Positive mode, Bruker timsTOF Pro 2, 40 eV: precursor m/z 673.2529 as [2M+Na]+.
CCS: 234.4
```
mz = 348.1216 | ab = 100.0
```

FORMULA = C19H19NO4
